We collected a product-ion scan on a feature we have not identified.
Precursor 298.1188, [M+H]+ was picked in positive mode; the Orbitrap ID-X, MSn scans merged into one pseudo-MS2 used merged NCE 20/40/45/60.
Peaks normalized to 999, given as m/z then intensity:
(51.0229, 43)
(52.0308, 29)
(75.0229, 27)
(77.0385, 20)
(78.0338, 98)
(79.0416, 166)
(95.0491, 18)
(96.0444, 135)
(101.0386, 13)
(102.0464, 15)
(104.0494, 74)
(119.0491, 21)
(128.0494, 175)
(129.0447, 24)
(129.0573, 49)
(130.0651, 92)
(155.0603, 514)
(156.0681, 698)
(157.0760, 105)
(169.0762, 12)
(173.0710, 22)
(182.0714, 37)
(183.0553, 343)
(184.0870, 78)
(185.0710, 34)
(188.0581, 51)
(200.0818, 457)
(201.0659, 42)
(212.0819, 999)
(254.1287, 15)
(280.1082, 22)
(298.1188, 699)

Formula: C16H15N3O3
Deduced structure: c1cccc(-c2ccc(C(=O)NCC3(C(=O)O)CC3)cn2)n1
